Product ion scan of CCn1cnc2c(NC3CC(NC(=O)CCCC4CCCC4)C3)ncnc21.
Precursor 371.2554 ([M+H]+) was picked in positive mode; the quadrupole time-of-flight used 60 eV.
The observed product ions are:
strong (>30%): 136.062 [C5H6N5+] 164.094 [C7H10N5+] 79.054 [C6H7+] 171.067 [C9H7N4+] 93.070 [C7H9+] 188.094 [C9H10N5+] 119.036 [C5H3N4+] 162.079 [C7H8N5+] 70.065 [C4H8N+] 216.125 [C11H14N5+]
medium (5-30%): 173.071 161.083 [C8H9N4+]
CCS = 206.2
